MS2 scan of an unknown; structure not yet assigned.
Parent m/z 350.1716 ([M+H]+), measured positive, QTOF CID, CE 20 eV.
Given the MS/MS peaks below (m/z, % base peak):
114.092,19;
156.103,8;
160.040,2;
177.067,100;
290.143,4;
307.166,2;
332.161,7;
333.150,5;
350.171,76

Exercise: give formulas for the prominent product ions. 333.150 C17H21N2O5+; 332.161 C17H22N3O4+; 177.067 C9H9N2O2+; 156.103 C8H14NO2+; 114.092 C6H12NO+
Best-fit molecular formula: C17H23N3O5
Ring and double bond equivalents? 8
Which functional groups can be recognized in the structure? carboxylic acid, amide, urea, benzene ring
SMILES: NC(=O)NCc1ccc(C(=O)N(CCC(=O)O)CC2CCCO2)cc1
